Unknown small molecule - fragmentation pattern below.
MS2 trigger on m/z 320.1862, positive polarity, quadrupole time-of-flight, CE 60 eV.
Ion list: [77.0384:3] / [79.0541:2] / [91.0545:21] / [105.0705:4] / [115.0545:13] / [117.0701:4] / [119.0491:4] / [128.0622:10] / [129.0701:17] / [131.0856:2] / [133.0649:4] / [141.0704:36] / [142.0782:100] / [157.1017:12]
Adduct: [M+H]+
Neutral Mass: 319.1784
Diagnostic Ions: 91.0545 = benzyl/tropylium, 77.0384 = phenyl
Formula: C18H25NO4
Smiles: CC(C)(C)Cc1ccccc1C(=O)N1CCOC(C)(C(=O)O)C1
